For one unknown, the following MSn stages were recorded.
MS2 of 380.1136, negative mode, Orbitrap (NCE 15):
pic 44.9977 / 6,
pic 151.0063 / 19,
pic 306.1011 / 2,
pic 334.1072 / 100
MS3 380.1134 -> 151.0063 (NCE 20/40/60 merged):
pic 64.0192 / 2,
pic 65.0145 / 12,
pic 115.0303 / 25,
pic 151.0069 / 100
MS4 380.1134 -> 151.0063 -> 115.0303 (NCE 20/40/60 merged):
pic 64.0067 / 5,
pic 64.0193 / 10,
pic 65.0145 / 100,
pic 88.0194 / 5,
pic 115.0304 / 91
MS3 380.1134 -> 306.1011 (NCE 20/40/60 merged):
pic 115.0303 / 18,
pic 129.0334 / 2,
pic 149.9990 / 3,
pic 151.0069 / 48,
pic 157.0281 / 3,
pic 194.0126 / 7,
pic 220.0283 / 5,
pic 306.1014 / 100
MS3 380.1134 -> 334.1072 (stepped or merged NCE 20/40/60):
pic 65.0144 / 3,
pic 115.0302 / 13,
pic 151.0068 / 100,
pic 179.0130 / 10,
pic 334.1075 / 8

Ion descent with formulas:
C16H19ClN5O4- -(CH2O2)-> C15H17ClN5O2-
adduct	[M+HCOO]-
formula	C15H18ClN5O2
smiles	CC1(C)CC(NC(=O)c2ccc(-n3cnnn3)cc2Cl)CCO1
name	2-chloro-N-(2,2-dimethyloxan-4-yl)-4-(1H-1,2,3,4-tetrazol-1-yl)benzamide
